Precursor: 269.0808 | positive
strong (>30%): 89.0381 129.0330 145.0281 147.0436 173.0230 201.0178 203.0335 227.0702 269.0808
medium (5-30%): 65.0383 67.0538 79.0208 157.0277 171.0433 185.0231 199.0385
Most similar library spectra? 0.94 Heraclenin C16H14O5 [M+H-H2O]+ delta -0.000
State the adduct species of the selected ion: [M+H-2H2O]+
Which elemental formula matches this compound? C16H16O6
Note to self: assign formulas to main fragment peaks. 227.0702 C14H11O3+; 203.0335 C11H7O4+; 201.0178 C11H5O4+; 199.0385 C12H7O3+; 185.0231 C11H5O3+; 173.0230 C10H5O3+; 157.0277 C10H5O2+; 67.0538 C5H7+
Structural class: Phenylpropanoids and polyketides > Coumarins and derivatives > Furanocoumarins
Substance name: Heraclenol
What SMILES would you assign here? O=c1ccc2cc3ccoc3c(OCC(O)C(C)(C)O)c2o1
In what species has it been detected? Skimmia laureola, Rhadinothamnus rudis and others
Instrument: Orbitrap ID-X
Energy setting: merged NCE 20/30/60
